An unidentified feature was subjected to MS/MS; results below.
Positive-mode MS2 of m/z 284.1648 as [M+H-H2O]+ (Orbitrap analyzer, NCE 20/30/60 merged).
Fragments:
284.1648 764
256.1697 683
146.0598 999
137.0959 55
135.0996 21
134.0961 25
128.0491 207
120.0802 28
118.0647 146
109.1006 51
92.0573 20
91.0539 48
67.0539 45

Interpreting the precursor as [M+H-H2O]+ gives M = 284.1648 + 17.0033, i.e. 301.1681 Da.
Within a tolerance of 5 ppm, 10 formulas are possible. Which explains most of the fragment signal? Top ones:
C18H23NO3 +1.0 ppm, 98%
C8H21F2N7O3 +2.3 ppm, 82%
C12H24N5O2P +4.4 ppm, 60%
The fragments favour C18H23NO3 (+1.0 ppm; RDBE 8).
Reading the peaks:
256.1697 C17H22NO+, loss of carbon monoxide (CO)
146.0598 C9H8NO+, loss of C9H14O
137.0959 C9H13O+, loss of C9H9NO
128.0491 C9H6N+, loss of C9H16O2
118.0647 C8H8N+, loss of C10H14O2
Putative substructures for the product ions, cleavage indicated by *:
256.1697 *C1(C)CCC(C(=O)N2CCc3ccccc32)C1(C)C
146.0598 *C(=O)N1CCc2ccccc21
118.0647 *N1CCc2ccccc21
The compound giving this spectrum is 3-(2,3-dihydro-1H-indol-1-ylcarbonyl)-1,2,2-trimethylcyclopentanecarboxylic acid, C18H23NO3, SMILES c1cccc2c1CCN2C(=O)C1CCC(C)(C(=O)O)C1(C)C.
What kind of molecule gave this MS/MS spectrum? Organoheterocyclic compounds > Indoles and derivatives
